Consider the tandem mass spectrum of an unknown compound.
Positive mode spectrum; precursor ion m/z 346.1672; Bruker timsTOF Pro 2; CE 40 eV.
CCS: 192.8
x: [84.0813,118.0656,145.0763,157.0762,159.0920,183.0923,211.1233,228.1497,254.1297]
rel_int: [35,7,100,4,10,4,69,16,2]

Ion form [M+H]+; neutral M computed as 346.1672 - 1.0073 = 345.1599.
Exam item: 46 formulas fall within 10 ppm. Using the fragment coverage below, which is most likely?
C17H20FN5O2 -0.5 ppm, 100%
C18H24N3O2P -2.0 ppm, 100%
C19H24ClN3O -2.5 ppm, 100%
C20H19N5O +2.8 ppm, 100%
C17H23N5OS -7.0 ppm, 100%
Rather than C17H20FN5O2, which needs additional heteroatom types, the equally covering C20H19N5O is selected (+2.8 ppm, RDBE 14).
Annotated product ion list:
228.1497 C14H18N3+, loss of C6H2N2O
211.1233 C14H15N2+, loss of C6H5N3O
159.0920 C10H11N2+, loss of C10H9N3O
145.0763 C9H9N2+, loss of C11H11N3O
84.0813 C5H10N+, loss of C15H10N4O; tetrahydropyridinium (piperidine type)
Candidate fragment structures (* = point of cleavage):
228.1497 *N1CCCCC1c1nc(-c2ccccc2)c[nH]1
211.1233 *CCCCC(*)c1nc(-c2ccccc2)c[nH]1
159.0920 *C(*)c1nc(-c2ccccc2)c[nH]1
145.0763 *c1nc(-c2ccccc2)c[nH]1
On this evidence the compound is 5-[2-(4-phenyl-1H-imidazol-2-yl)piperidine-1-carbonyl]-1H-pyrrole-3-carbonitrile (C20H19N5O), SMILES c1(C#N)c[nH]c(C(=O)N2CCCCC2c2nc(-c3ccccc3)c[nH]2)c1.
